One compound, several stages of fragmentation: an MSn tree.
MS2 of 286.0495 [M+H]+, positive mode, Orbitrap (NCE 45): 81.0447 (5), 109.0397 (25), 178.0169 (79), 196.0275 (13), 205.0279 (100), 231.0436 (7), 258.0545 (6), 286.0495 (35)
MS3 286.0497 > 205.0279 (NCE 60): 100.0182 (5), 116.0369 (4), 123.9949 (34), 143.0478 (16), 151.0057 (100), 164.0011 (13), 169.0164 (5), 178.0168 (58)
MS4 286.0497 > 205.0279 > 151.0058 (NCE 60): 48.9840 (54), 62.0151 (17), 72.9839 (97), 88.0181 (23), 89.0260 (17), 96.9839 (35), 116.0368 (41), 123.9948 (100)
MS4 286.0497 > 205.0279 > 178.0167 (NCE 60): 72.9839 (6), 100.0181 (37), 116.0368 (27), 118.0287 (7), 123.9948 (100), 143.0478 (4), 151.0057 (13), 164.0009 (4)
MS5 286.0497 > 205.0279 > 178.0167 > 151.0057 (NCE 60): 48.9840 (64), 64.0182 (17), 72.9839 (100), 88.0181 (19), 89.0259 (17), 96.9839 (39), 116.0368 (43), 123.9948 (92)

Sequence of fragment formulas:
C13H9ClN5O+ -(C4H3NO)-> C9H6ClN4+ -(C2H2N2)-> C7H4ClN2+
C13H9ClN5O+ -(C4H3NO)-> C9H6ClN4+ -(CHN)-> C8H5ClN3+ -(CHN)-> C7H4ClN2+
Neutral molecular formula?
C13H8ClN5O
What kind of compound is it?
Benzodiazines
Structural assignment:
Nc1nc2ccc(Cl)cc2c2nc(-c3ccco3)nn12
